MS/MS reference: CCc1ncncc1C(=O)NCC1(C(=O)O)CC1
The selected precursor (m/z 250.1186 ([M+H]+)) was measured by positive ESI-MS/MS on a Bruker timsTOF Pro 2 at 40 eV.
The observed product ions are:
MAJOR: m/z 135.056 108.045 80.050
MODERATE: m/z 107.061
MINOR: m/z 164.082 98.060 79.029 69.034
Ion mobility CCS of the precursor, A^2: 159.6
